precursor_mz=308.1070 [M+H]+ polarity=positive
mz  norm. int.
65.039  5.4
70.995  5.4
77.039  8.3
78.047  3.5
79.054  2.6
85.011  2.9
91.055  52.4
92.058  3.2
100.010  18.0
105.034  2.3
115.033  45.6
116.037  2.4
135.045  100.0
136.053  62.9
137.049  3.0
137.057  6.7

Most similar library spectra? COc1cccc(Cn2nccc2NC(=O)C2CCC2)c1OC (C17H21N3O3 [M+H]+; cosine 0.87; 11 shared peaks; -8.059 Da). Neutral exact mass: 307.0991. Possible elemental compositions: C9H20F2NO6P (+0.3 ppm), C14H17N3O3S (+2.2 ppm), C10H16F2N5O2P (-4.1 ppm), C9H15F2N7OS (-9.6 ppm); 45 CHNOPSFCl formulas within 10 ppm. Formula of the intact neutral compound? C14H17N3O3S. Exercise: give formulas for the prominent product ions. 135.045 C8H7O2+; 115.033 C4H7N2S+; 91.055 C7H7+. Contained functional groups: amide, methoxy, benzene ring. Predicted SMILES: CCc1nnsc1C(=O)NCc1cccc(OC)c1OC. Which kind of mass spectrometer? Bruker timsTOF Pro 2. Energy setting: 60 eV. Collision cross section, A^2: 171.3.
